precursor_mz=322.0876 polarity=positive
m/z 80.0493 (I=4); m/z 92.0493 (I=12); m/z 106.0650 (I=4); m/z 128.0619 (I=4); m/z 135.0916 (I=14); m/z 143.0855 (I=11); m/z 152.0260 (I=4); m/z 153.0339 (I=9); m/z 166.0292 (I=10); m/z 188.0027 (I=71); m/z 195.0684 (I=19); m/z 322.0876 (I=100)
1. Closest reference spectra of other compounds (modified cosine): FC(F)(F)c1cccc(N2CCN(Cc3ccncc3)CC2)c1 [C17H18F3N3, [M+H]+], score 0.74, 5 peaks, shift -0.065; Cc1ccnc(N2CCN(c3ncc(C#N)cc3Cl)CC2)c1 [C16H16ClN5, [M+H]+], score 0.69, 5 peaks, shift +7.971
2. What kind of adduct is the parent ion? [M+H]+
3. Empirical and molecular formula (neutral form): C16H17Cl2N3
4. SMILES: Clc1cccc(N2CCN(Cc3ccncc3)CC2)c1Cl
5. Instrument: Orbitrap ID-X
6. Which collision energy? stepped or merged NCE 20/45/60
